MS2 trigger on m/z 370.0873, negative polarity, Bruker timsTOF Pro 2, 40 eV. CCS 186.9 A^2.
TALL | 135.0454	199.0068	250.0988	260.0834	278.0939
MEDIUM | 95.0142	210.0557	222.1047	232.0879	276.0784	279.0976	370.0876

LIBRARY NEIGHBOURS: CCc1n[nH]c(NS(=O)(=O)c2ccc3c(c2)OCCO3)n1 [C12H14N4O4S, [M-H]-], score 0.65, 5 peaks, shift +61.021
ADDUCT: [M-H]-
NEUTRAL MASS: 371.0940
CANDIDATE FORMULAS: C18H17N3O4S (+1.6 ppm), C18H18ClN5S (-6.9 ppm), C14H18F4NO4P (+9.8 ppm); 125 CHNOPSFCl formulas within 10 ppm
FORMULA: C18H17N3O4S
SMILES: Cc1ccc(-n2cccn2)cc1NS(=O)(=O)c1ccc2c(c1)OCCO2
